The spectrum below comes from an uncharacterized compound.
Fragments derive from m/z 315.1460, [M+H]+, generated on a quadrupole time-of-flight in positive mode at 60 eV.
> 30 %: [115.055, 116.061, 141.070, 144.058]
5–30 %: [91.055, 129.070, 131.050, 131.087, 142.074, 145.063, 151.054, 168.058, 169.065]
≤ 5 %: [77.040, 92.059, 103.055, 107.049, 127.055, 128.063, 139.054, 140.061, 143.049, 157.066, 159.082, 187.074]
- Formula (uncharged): C16H18N4O3
- What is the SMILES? Nc1noc(CCNC(=O)C2CC23CCOc2ccccc23)n1
